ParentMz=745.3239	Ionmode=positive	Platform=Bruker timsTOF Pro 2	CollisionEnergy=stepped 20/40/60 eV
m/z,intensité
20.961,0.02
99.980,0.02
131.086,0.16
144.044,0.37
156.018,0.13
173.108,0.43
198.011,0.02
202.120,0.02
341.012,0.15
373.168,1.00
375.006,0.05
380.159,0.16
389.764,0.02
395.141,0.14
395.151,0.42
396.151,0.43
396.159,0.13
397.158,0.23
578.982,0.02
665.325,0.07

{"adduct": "[2M+H]+", "formula": "C22H20N4O2", "smiles": "O=C(NCc1nc(C2CCCc3ccccc32)no1)c1cc2ccccc2[nH]1"}
